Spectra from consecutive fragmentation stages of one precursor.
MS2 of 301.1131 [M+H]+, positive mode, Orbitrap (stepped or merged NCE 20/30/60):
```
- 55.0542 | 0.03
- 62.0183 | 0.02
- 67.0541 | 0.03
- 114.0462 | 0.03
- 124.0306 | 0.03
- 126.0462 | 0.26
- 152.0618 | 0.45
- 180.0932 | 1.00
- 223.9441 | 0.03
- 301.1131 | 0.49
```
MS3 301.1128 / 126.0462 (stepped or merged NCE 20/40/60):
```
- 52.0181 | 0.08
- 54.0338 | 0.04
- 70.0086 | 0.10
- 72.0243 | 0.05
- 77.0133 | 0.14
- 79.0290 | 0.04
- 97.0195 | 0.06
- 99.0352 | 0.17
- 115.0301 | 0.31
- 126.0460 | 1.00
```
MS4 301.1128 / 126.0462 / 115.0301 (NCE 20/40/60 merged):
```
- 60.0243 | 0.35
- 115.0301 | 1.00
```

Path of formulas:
C12H18FN4O2S+, minus C7H13NO2S gives C5H5FN3+
Q: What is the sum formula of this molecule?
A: C12H17FN4O2S
Q: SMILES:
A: c1nc(N2CCCC(NS(=O)(=O)C3CC3)C2)ncc1F
